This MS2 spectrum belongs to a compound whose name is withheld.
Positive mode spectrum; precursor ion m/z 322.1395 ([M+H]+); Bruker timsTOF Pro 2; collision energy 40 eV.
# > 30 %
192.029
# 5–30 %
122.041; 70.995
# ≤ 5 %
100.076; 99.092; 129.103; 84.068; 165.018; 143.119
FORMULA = C16H20FN3OS
SMILES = OCCN1CCN(Cc2csc(-c3ccccc3F)n2)CC1
